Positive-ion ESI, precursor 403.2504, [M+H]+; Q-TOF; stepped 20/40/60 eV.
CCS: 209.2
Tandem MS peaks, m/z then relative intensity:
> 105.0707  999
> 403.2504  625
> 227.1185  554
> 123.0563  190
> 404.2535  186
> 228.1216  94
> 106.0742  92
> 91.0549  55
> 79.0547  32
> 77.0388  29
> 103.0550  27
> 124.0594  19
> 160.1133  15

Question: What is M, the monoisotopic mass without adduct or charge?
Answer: 402.2420
Question: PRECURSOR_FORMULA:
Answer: C25H31N4O+
Question: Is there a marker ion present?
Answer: 91.0549 = benzyl/tropylium, 77.0388 = phenyl
Question: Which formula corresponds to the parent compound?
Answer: C25H30N4O
Question: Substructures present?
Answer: amide, tertiary amine, benzene ring, pyrrolidine, pyrazole
Question: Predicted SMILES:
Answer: Cc1ccc(Cn2nc(C)c(C(=O)NC3CCN(Cc4ccccc4)C3)c2C)cc1
